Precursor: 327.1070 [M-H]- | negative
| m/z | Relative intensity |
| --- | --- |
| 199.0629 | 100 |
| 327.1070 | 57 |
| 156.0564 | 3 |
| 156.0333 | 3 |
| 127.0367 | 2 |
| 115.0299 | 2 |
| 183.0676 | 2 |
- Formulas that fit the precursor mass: C19H18ClFN2 (+0.1 ppm), C17H14F2N4O (+2.2 ppm), C16H19ClF2N2O (-3.4 ppm), C11H24N2O5S2 (+4.9 ppm), C12H23ClFN2O3P (+7.3 ppm); 60 CHNOPSFCl formulas within 10 ppm
- Suggest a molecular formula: C17H14F2N4O
- Main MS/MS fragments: 199.0629 C10H7N4O-; 156.0564 C9H6N3-
- What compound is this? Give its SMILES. Cc1nc(-c2cccc(NC(=O)C(F)(F)c3ccccc3)c2)n[nH]1
- What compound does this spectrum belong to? 2,2-difluoro-N-[3-(5-methyl-1H-1,2,4-triazol-3-yl)phenyl]-2-phenylacetamide
- Which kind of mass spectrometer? Bruker timsTOF Pro 2
- Collision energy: stepped 20/40/60 eV
- CCS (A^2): 179.8
